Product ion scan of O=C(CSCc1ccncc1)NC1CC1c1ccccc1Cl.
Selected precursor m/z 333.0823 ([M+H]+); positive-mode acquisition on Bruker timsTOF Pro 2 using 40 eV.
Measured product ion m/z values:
{"ms2": [[80.0501, 16], [116.0614, 3], [124.0221, 100], [132.0811, 2], [151.0319, 3], [168.0582, 17]]}
